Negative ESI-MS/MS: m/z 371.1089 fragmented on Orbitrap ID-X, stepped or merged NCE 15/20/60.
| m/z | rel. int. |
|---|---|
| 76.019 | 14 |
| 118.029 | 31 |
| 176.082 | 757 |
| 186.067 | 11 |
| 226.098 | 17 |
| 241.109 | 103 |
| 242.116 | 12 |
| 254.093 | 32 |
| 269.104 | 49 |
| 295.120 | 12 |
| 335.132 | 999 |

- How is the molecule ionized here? [M+Cl]-
- What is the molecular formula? C16H18F2N4O2
- Identify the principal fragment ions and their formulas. 335.132 C16H17F2N4O2-; 241.109 C13H13N4O-; 176.082 C9H10N3O-
- Elucidated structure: O=C(Nc1cc(C2CCCC2)[nH]n1)c1ccc(OCC(F)F)nc1
- What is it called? N-(5-cyclopentyl-1H-pyrazol-3-yl)-6-(2,2-difluoroethoxy)pyridine-3-carboxamide
